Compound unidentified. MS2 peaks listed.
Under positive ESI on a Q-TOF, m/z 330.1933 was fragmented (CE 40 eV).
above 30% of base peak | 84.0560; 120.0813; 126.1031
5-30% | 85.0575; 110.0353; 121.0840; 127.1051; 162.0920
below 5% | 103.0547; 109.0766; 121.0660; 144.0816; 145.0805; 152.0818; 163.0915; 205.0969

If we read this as [M+H]+, the neutral should be 330.1933 - 1.0073 = 329.1860 Da.
Tolerance 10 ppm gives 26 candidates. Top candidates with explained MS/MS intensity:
C14H24FN5O3 -0.9 ppm, 94%
C15H28N3O3P -2.4 ppm, 93%
C17H23N5O2 +2.6 ppm, 95%
C14H27N5O2S -7.7 ppm, 95%
C12H21F2N9 -8.4 ppm, 95%
Tied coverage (C17H23N5O2 / C12H21F2N9). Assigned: C17H23N5O2 | +2.6 ppm | RDBE 9
Explaining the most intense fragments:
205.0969 C11H13N2O2+, loss of C6H11N3
162.0920 C10H12NO+, loss of C7H12N4O
152.0818 C7H10N3O+, loss of C10H14N2O
126.1031 C6H12N3+, loss of C11H12N2O2
120.0813 C8H10N+, loss of C9H14N4O2
110.0353 C4H4N3O+, loss of C13H20N2O
84.0560 C3H6N3+, loss of C14H18N2O2
Which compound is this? N-{4-[2-({[1-(propan-2-yl)-1H-pyrazol-4-yl]carbamoyl}amino)ethyl]phenyl}acetamide, C17H23N5O2, SMILES C(=O)(NCCc1ccc(NC(C)=O)cc1)Nc1cnn(C(C)C)c1.
